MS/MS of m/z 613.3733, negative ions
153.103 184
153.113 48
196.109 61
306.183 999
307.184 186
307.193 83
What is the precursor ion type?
[2M-H]-
Which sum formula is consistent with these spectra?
C16H25N3O3
Q: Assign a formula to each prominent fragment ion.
306.183 C16H24N3O3-; 196.109 C9H14N3O2-; 153.103 C8H13N2O-
In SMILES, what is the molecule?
C(=O)(Cc1cc(=O)n(CC(C)C)[nH]1)NC1CC(O)C12CCC2
Which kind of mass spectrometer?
Bruker timsTOF Pro 2
Which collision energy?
40 eV
Collision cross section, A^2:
245.9
